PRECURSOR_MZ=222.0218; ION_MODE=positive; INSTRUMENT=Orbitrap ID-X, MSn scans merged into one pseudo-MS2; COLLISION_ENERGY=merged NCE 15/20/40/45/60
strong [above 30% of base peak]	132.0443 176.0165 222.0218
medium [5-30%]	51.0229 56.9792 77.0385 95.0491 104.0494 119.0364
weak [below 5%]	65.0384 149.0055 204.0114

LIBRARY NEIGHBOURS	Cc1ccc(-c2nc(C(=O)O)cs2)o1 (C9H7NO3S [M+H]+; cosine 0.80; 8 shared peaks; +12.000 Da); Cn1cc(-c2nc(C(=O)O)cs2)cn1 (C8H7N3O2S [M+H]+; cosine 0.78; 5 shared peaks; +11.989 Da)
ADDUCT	[M+H]+
NEUTRAL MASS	221.0147
CANDIDATE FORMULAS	C10H7NO3S (-0.6 ppm), C5H8ClN5OS (+3.2 ppm), C7H5F2NO5 (+4.3 ppm), C5H10F3NOS2 (-4.8 ppm), C10H5ClFN3 (-4.9 ppm); 7 CHNOPSFCl formulas within 5 ppm
FORMULA	C10H7NO3S
NEUTRAL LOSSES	H2O (water) to 204.0114, CH2O2 (formic acid (or H2O + CO)) to 176.0165
RDBE	8
GROUPS	carboxylic acid; phenol; benzene ring; thiazole
SMILES	OC(=O)c1csc(-c2ccc(O)cc2)n1
NAME	2-(4-hydroxyphenyl)-1,3-thiazole-4-carboxylic acid
